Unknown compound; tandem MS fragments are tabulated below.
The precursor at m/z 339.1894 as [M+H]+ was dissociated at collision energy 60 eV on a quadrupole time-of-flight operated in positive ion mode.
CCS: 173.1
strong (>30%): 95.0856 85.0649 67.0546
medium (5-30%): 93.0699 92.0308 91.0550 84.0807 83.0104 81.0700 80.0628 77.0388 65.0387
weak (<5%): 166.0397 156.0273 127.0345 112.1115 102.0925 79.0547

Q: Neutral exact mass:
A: 338.1817
Q: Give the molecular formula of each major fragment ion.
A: 95.0856 C7H11+; 93.0699 C7H9+; 85.0649 C5H9O+; 83.0104 C2H2F3+; 67.0546 C5H7+
Q: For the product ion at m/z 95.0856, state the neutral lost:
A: C8H15F3N2O3
Q: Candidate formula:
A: C15H25F3N2O3
Q: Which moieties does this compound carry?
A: urea, trifluoromethyl
Q: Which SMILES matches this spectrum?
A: CC1(NC(=O)NCC2CCCCC2OCC(F)(F)F)CCOC1
